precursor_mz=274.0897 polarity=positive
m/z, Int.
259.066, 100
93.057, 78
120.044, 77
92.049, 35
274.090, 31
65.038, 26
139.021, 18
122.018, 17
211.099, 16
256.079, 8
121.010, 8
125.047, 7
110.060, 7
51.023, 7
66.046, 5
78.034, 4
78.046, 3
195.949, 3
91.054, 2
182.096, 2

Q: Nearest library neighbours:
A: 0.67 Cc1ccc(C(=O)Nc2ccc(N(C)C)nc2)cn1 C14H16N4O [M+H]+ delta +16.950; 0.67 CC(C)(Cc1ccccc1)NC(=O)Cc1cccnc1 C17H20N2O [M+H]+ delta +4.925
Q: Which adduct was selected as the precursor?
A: [M+H]+
Q: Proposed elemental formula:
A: C15H15NO2S
Q: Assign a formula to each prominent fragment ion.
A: 259.066 C14H13NO2S+, 256.079 C15H14NOS+, 211.099 C14H13NO+, 139.021 C7H7OS+, 122.018 C7H6S+, 120.044 C7H6NO+, 93.057 C6H7N+, 92.049 C6H6N+
Q: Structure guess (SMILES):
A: c1cc(C)ncc1C(=O)Cc1ccc([S+](C)[O-])cc1
Q: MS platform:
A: Orbitrap ID-X, MSn scans merged into one pseudo-MS2
Q: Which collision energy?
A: NCE 20/30/40/60 merged
